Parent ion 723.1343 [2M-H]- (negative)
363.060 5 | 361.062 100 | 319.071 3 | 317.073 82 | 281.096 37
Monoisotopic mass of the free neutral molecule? 362.0703
What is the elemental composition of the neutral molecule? C14H19ClN2O5S
Which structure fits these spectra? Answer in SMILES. CC(CN1CCOCC1)NS(=O)(=O)c1ccc(C(=O)O)c(Cl)c1
Which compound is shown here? 2-chloro-4-{[1-(morpholin-4-yl)propan-2-yl]sulfamoyl}benzoic acid
Instrument: Bruker timsTOF Pro 2
Collision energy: 20/40/60 eV combined
Collision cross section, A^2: 248.0
